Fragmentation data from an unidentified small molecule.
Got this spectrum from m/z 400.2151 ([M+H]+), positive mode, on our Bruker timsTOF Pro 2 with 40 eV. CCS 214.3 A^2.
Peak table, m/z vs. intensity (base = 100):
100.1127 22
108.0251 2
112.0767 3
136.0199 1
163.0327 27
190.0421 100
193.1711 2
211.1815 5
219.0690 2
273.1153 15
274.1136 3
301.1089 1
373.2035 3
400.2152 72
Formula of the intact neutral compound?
C21H26FN5O2
Connectivity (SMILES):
CC1CCCN(C(=O)C2CCN(C(=O)c3ccc(-n4cncn4)c(F)c3)CC2)C1
What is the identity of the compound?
1-{1-[3-fluoro-4-(1H-1,2,4-triazol-1-yl)benzoyl]piperidine-4-carbonyl}-3-methylpiperidine
